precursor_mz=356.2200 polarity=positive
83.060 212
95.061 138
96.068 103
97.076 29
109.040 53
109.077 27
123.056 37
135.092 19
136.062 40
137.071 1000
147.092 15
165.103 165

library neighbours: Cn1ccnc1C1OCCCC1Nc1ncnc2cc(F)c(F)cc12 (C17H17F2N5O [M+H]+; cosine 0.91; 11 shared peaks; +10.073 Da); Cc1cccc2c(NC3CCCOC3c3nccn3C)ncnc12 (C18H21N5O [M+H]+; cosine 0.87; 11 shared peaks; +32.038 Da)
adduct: [M+H]+
formula: C18H25N7O
groups: imidazole, pyrazole, pyrimidine
smiles: n1ccn(C)c1C1OCCCC1Nc1ncnc2c1cnn2C(C)(C)C
instrument: Bruker timsTOF Pro 2
collision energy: 60 eV
ccs: 190.5
